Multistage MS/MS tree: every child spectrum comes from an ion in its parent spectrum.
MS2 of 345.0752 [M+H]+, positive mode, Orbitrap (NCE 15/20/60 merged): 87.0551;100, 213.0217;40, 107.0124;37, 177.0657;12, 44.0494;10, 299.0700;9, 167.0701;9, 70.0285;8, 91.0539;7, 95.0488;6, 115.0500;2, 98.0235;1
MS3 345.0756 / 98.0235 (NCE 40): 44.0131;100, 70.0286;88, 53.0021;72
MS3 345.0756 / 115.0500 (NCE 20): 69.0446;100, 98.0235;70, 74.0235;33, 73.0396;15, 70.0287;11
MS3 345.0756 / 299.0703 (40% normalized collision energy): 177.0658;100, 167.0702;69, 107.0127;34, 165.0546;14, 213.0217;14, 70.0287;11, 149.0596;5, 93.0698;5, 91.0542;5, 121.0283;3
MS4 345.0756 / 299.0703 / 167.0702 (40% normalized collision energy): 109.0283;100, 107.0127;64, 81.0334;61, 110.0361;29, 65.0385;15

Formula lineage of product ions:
C13H17N2O7S+, minus C9H13NO5S gives C4H4NO2+
C13H17N2O7S+, minus C9H10O5S gives C4H7N2O2+
C13H17N2O7S+, minus CH2O2 gives C12H15N2O5S+
formula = C13H16N2O7S
smiles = NC(=O)CC(NS(=O)(=O)c1ccc2c(c1)OCCCO2)C(=O)O
